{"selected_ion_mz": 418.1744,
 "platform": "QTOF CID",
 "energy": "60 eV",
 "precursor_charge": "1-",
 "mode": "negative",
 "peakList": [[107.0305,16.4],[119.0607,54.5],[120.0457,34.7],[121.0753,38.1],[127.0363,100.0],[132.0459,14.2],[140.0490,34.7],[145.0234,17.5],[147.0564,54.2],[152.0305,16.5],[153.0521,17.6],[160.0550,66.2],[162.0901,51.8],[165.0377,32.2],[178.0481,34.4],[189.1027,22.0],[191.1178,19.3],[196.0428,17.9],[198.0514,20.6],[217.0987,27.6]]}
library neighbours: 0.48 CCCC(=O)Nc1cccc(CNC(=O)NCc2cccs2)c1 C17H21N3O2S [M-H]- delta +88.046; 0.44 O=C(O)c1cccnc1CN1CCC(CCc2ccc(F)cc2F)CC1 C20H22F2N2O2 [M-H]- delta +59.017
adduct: [M-H]-
neutral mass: 419.1821
formula: C22H24F3N3O2
groups: amide; urea; benzene ring; trifluoromethyl
smiles: CC(C)C(=O)Nc1cccc(CNC(=O)N2CCc3cccc(C(F)(F)F)c3C2)c1
name: N-{[3-(2-methylpropanamido)phenyl]methyl}-8-(trifluoromethyl)-1,2,3,4-tetrahydroisoquinoline-2-carboxamide
